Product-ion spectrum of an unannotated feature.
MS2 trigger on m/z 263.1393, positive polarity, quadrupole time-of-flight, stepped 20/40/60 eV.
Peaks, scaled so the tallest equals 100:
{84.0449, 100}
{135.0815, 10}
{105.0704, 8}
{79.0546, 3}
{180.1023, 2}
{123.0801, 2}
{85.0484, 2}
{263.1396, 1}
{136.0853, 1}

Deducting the [M+H]+ adduct from the precursor gives 263.1393 - 1.0073 = 262.1320 Da.
Note: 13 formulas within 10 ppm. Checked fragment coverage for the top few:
C14H18N2O3 +1.1 ppm, 99%
C7H18N8OS -1.5 ppm, 93%
C11H19FN2O4 -3.3 ppm, 91%
C8H19N6O2P +5.0 ppm, 99%
C7H15FN8O2 +7.0 ppm, 99%
Tied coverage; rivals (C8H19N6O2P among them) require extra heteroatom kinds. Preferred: C14H18N2O3, +1.1 ppm, RDBE 7.
Major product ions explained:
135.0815 C9H11O+, loss of C5H8N2O2
105.0704 C8H9+, loss of C6H10N2O3
84.0449 C4H6NO+, loss of C10H13NO2
Annotation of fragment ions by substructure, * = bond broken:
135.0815 *COc1c(C)cccc1C
105.0704 *c1c(C)cccc1C
84.0449 *C1CNC(=O)C1
The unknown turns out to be 2-(2,6-dimethylphenoxy)-N-(5-oxopyrrolidin-3-yl)acetamide; its formula is C14H18N2O3 and its SMILES is Cc1cccc(C)c1OCC(=O)NC1CNC(=O)C1.
